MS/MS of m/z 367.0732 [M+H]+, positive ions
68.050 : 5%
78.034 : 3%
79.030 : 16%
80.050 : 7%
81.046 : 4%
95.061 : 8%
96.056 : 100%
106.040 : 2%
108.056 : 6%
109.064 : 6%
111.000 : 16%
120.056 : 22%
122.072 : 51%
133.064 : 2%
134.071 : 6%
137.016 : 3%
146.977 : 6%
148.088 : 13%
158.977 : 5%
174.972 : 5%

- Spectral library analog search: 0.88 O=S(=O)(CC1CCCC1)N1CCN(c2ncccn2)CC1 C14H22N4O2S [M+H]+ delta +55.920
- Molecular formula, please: C16H16Cl2N4O2
- Substructures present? carboxylic acid; tertiary amine; benzene ring; piperazine; pyrimidine; aryl chloride
- Give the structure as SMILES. O=C(O)C(c1cccc(Cl)c1Cl)N1CCN(c2ncccn2)CC1
- Instrument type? Bruker timsTOF Pro 2
- Which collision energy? 60 eV
